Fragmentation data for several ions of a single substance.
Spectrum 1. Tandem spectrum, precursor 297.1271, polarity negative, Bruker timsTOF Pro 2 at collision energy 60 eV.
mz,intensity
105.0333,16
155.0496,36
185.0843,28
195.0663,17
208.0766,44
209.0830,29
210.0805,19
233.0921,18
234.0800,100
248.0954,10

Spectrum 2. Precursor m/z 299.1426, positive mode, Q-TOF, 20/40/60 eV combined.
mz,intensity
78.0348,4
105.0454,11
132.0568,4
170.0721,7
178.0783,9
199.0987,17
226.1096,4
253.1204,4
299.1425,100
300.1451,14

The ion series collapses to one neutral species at 298.1344 from 297.1271 as [M-H]-; 298.1353 from 299.1426 as [M+H]+.
Question: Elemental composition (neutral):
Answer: C15H15FN6
Question: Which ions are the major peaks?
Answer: from the [M-H]- precursor, 248.0954 C14H10N5-, 234.0800 C13H8N5-, 185.0843 C10H9N4-
Question: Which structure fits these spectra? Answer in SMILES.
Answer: c1cccnc1-c1nc(C)cc(Nc2cnn(CCF)c2)n1
Question: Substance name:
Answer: N-[1-(2-fluoroethyl)-1H-pyrazol-4-yl]-6-methyl-2-(pyridin-2-yl)pyrimidin-4-amine
